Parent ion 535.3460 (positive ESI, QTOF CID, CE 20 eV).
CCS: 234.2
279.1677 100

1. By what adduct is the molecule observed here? [2M+Na]+
2. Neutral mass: 256.1787
3. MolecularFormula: C13H24N2O3
4. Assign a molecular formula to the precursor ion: C26H48N4NaO6+
5. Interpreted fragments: 279.1677 C13H24N2NaO3+
